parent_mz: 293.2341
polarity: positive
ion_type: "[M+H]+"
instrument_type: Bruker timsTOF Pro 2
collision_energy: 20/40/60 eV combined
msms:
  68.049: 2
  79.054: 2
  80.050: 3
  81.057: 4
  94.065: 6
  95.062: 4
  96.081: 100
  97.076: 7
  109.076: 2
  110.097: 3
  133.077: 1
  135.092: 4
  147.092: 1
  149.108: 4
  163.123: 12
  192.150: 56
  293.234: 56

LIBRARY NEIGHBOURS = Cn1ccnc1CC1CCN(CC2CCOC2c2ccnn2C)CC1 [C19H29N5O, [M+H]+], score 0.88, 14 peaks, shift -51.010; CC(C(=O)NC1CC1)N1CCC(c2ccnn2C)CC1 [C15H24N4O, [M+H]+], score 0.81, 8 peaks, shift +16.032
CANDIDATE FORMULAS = C16H28N4O (+1.8 ppm), C14H33N2O2P (-3.9 ppm), C15H33ClN2O (-4.5 ppm), C15H32O5 (+6.3 ppm), C9H25FN10 (+7.0 ppm); 7 CHNOPSFCl formulas within 10 ppm
FORMULA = C16H28N4O
PRECURSOR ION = C16H29N4O+
FRAGMENTS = 192.150 C11H18N3+, 163.123 C10H15N2+, 149.108 C9H13N2+, 135.092 C8H11N2+, 97.076 C5H9N2+, 96.081 C6H10N+, 94.065 C6H8N+, 81.057 C5H7N+
SMILES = CC(C)NC(=O)CCN1CCC(Cc2nccn2C)CC1
